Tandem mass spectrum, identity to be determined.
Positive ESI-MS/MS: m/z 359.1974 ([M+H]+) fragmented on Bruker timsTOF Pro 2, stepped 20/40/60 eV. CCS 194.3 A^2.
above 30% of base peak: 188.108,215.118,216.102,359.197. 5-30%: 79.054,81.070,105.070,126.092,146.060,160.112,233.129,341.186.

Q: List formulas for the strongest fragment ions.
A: 341.186 C20H25N2O3+; 233.129 C13H17N2O2+; 216.102 C13H14NO2+; 215.118 C13H15N2O+; 188.108 C12H14NO+; 126.092 C7H12NO+; 105.070 C8H9+; 81.070 C6H9+
Q: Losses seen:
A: H2O (water) to 341.186
Q: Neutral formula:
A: C20H26N2O4
Q: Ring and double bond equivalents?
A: 9
Q: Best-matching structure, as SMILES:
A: C1CC(C(=O)O)CCC1NC(=O)C1CCN(c2ccc(C)c(C)c2)C1=O
